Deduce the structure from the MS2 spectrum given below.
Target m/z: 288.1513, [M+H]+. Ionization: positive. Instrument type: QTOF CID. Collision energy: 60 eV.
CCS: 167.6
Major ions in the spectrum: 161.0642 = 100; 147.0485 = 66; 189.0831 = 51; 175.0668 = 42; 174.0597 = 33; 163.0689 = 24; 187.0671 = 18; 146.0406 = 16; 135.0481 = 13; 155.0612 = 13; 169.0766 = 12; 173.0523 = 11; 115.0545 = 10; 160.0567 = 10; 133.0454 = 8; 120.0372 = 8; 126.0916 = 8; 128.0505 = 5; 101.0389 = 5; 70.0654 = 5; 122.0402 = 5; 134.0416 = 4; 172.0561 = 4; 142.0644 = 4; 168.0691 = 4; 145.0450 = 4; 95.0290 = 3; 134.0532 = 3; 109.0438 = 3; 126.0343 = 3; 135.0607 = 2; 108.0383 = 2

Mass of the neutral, [M+H]+ basis: 288.1513 - 1.0073 = 287.1440 Da
Tolerance 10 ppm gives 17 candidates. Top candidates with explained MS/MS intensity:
C16H18FN3O +2.2 ppm, 95%
C8H22FN5O3S +4.5 ppm, 80%
C9H15F2N9 +7.6 ppm, 90%
Consensus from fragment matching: C16H18FN3O (+2.2 ppm error, RDBE 9).
Peak-by-peak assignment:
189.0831 C11H10FN2+, loss of C5H9NO
187.0671 C11H8FN2+, loss of C5H11NO
175.0668 C10H8FN2+, loss of C6H11NO
174.0597 C10H7FN2+, loss of C6H12NO
163.0689 C9H8FN2+, loss of C7H11NO
147.0485 C9H6FN+, loss of C7H13N2O
146.0406 C9H5FN+, loss of C7H14N2O
Substructures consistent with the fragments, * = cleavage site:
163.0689 *N(*)c1ccnc2cc(F)ccc12
147.0485 *c1ccnc2cc(F)ccc12
146.0406 *c1ccnc2cc(F)ccc12
The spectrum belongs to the C16H18FN3O compound N1(C(=O)CC)CCN(c2ccnc3cc(F)ccc23)CC1.
